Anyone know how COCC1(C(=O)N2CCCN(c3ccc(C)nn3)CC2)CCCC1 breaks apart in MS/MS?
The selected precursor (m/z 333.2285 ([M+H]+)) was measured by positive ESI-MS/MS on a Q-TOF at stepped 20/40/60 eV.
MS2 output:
S above 30% of base peak: 81.0701 [C6H9+], 333.2294 [C18H29N4O2+]. M 5-30%: 79.0544 [C6H7+], 113.0964 [C7H13O+], 193.1452 [C10H17N4+]. W below 5%: 150.1031 [C8H12N3+].
Ion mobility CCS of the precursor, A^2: 173.1
